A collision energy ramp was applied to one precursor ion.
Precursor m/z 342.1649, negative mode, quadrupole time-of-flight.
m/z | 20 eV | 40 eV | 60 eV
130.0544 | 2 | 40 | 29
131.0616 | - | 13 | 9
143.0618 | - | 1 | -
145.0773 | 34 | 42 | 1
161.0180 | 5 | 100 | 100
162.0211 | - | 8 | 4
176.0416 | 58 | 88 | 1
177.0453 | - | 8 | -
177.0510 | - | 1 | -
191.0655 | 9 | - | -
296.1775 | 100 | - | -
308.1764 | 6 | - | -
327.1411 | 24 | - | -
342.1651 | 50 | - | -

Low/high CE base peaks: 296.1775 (C18H22N3O-) / 161.0180 (C8H5N2S-).
Which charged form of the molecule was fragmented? [M-H]-
Note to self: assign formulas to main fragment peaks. 327.1411 C18H21N3OS-; 296.1775 C18H22N3O-; 176.0416 C9H8N2S-; 161.0180 C8H5N2S-; 145.0773 C9H9N2-; 130.0544 C8H6N2-
What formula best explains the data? C19H25N3OS
SMILES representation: CSCc1nc2ccccc2n1CC(=O)NCCC1=CCCCC1
